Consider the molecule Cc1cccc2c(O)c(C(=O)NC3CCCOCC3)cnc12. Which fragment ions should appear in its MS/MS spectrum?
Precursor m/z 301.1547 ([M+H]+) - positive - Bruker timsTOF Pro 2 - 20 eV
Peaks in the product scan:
81.070 98 C6H9+
99.081 122 C6H11O+
116.107 179 C6H14NO+
185.071 179 C11H9N2O+
186.055 690 C11H8NO2+
203.082 137 C11H11N2O2+
215.082 26 C12H11N2O2+
301.155 999 C17H21N2O3+
CCS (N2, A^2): 171.9
